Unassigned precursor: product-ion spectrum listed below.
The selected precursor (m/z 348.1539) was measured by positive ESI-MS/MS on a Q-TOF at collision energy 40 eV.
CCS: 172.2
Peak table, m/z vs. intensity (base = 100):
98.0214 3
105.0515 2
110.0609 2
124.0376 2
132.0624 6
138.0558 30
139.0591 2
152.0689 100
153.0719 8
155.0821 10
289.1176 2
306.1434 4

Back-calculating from [M+H]+, 348.1539 - 1.0073 yields a neutral mass of 347.1466 Da.
62 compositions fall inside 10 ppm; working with C15H20F3N3O3 (+2.7 ppm; RDBE 6).
Product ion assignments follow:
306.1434 C13H19F3N3O2+, loss of ketene (C2H2O)
155.0821 C7H11N2O2+, loss of C8H10F3NO
152.0689 C6H9F3N+, loss of C9H12N2O3
132.0624 C6H8F2N+, loss of C9H13FN2O3
98.0214 C2H3F3N+, loss of C13H18N2O3
Interpreted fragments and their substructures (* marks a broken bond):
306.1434 *N1CC(NC(=O)c2coc(CCC)n2)CCC1C(F)(F)F
155.0821 *NC(=O)c1coc(CCC)n1
152.0689 *C1CCC(C(F)(F)F)N(*)C1
It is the C15H20F3N3O3 compound drawn as CCCc1nc(C(=O)NC2CCC(C(F)(F)F)N(C(C)=O)C2)co1.
